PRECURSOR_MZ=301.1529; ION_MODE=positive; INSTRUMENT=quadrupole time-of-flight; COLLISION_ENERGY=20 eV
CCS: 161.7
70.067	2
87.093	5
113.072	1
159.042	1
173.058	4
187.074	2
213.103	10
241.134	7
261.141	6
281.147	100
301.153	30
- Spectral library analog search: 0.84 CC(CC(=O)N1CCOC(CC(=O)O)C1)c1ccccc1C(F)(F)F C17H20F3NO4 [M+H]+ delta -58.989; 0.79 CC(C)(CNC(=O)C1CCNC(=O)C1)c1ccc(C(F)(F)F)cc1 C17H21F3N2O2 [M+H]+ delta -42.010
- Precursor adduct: [M+H]+
- Formula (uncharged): C15H19F3N2O
- Groups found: amide; primary amine; benzene ring; pyrrolidine; trifluoromethyl
- Candidate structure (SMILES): CC(CC(=O)N1CCC(N)C1)c1ccccc1C(F)(F)F
